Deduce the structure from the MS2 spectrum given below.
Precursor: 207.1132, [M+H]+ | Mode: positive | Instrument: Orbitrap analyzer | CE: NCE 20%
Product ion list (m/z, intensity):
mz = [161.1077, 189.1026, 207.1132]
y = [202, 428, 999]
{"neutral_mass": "206.1055", "fragments": "189.1026 C11H13N2O+, 161.1077 C10H13N2+", "neutral_losses": "H2O (water) to 189.1026; CH2O2 (formic acid (or H2O + CO)) to 161.1077", "formula": "C11H14N2O2", "rdbe": "6", "smiles": "O=C(O)C1CCCN(c2ccccn2)C1"}
